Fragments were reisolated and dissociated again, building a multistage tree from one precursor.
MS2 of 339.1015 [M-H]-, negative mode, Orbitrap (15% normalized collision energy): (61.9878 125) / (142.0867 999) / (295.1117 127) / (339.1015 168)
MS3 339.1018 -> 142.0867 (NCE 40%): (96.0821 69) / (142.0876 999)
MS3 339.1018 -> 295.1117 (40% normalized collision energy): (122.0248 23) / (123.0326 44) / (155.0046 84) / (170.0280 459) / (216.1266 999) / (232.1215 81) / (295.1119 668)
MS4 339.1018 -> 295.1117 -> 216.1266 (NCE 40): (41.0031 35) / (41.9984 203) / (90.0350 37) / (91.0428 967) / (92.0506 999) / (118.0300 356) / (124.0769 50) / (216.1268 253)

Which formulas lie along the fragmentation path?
C15H19N2O5S- -(C8H7NO3S)-> C7H12NO2-
C15H19N2O5S- -(CO2)-> C14H19N2O3S- -(CH3O2S)-> C13H16N2O-
1. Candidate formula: C15H20N2O5S
2. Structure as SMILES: CS(=O)(=O)c1ccc(NC(=O)N2CCCC(CC(=O)O)C2)cc1
